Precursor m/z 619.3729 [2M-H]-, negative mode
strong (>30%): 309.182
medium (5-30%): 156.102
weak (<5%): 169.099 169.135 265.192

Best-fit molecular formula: C16H26N2O4. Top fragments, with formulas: 309.182 C16H25N2O4-; 265.192 C15H25N2O2-; 156.102 C8H14NO2-. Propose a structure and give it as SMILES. O=C(O)CCC1CCN(C(=O)CN2CCCCCC2=O)CC1. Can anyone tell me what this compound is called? 3-{1-[2-(2-oxoazepan-1-yl)acetyl]piperidin-4-yl}propanoic acid. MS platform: Bruker timsTOF Pro 2. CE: 60 eV. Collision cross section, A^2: 241.5.
